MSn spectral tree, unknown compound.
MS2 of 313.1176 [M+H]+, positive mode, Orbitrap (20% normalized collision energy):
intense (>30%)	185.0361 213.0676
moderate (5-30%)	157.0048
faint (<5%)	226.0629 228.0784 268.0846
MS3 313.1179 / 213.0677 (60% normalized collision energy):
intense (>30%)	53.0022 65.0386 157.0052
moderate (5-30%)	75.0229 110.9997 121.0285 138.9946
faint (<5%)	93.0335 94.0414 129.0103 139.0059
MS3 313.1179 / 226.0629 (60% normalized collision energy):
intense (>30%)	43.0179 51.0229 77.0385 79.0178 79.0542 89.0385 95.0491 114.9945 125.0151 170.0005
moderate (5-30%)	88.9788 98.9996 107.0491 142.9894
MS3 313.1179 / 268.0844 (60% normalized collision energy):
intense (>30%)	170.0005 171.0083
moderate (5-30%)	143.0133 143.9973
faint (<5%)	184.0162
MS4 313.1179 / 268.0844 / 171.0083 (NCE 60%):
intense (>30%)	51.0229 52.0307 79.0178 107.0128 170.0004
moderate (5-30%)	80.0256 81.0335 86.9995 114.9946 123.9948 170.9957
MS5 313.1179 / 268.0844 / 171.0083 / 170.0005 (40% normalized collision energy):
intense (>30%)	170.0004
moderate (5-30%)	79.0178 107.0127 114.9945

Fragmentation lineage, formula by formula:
C12H18ClN6O2+, minus CH4N6 gives C11H14ClO2+
C12H18ClN6O2+, minus CH5N5 gives C11H13ClNO2+
{"formula": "C12H17ClN6O2", "smiles": "CCOc1cc(CNn2nnnc2N)cc(Cl)c1OCC"}
